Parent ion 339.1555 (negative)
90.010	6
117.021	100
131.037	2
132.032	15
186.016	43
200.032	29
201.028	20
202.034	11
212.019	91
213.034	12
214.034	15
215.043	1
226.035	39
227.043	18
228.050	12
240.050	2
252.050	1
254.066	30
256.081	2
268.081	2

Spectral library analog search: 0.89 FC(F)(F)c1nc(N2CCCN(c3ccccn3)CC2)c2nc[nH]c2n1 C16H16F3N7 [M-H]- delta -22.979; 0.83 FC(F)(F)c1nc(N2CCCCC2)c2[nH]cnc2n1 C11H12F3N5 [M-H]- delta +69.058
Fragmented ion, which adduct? [M-H]-
Q: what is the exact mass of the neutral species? 340.1623
Formula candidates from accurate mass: C25H21F (+0.1 ppm), C15H19F3N6 (+1.3 ppm), C15H30FO3PS (-2.8 ppm), C9H21F5N6O2 (-5.4 ppm), C22H25FS (-9.8 ppm); 49 CHNOPSFCl formulas within 10 ppm
Candidate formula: C15H19F3N6
Deduce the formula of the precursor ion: C15H18F3N6-
Note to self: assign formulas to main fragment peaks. 254.066 C10H7F3N5-, 228.050 C8H5F3N5-, 226.035 C8H3F3N5-, 214.034 C7H3F3N5-, 212.019 C7HF3N5-, 202.034 C6H3F3N5-, 132.032 C5H2N5-, 117.021 C5HN4-
Propose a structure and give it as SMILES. FC(F)(F)c1nc(N2CCCC2CN2CCCC2)c2nc[nH]c2n1
Which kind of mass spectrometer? Bruker timsTOF Pro 2
Which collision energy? 60 eV
Collision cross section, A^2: 177.9
